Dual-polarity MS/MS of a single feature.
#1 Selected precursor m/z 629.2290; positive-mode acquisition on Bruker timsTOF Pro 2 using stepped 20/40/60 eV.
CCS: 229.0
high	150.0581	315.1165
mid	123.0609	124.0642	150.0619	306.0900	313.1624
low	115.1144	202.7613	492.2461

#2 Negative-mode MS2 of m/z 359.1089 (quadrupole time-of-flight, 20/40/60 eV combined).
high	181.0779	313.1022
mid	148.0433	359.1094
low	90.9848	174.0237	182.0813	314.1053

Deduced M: 314.1109 from 629.2290 as [2M+H]+; 314.1107 from 359.1089 as [M+HCOO]-.
FORMULA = C14H19FN2O3S
FRAGMENTS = from the [2M+H]+ precursor, 150.0581 C5H12NO2S+, 123.0609 C8H8F+
SMILES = Cc1ccc(CNC(=O)NCC2CCCS2(=O)=O)cc1F
NAME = 3-[(1,1-dioxo-1lambda6-thiolan-2-yl)methyl]-1-[(3-fluoro-4-methylphenyl)methyl]urea
